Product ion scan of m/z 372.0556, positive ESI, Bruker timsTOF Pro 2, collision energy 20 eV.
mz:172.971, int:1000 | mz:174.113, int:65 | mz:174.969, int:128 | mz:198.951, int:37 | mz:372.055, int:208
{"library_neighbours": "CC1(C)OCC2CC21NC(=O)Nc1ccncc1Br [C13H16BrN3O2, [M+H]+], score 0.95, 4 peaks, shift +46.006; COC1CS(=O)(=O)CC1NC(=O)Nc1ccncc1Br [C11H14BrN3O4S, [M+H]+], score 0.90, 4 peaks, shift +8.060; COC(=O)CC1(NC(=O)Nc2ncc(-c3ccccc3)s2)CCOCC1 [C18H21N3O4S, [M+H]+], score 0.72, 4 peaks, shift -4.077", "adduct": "[M+H]+", "formula": "C14H18BrN3O4", "groups": "ester, methoxy, urea, pyridine, aryl bromide", "smiles": "COC(=O)CC1(NC(=O)Nc2ccncc2Br)CCOCC1"}
